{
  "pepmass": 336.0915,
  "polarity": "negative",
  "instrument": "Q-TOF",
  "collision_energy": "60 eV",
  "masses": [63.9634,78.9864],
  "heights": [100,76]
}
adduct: [M-H]-
formula: C16H19NO5S
smiles: CCOc1ccccc1CNC(=O)c1ccc(CS(C)(=O)=O)o1
name: N-[(2-ethoxyphenyl)methyl]-5-(methanesulfonylmethyl)furan-2-carboxamide
